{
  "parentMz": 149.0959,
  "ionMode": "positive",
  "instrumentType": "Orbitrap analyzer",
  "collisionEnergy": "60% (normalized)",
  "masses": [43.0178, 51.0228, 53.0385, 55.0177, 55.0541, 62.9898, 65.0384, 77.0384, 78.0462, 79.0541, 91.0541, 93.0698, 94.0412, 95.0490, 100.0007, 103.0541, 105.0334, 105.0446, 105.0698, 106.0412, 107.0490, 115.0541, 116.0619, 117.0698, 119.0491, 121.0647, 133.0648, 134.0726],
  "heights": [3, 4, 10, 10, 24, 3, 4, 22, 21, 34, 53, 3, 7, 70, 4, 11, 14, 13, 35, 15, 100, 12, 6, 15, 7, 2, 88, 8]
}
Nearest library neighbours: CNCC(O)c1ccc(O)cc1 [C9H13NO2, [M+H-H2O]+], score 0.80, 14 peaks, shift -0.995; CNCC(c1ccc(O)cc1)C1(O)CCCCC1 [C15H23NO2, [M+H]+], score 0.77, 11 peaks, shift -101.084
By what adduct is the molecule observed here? [M+H]+
Formula: C10H12O
Neutral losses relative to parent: C3H6 (propene) to 107.0490
Identified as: Nezukone
Please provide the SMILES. CC(C)c1cccc(=O)cc1
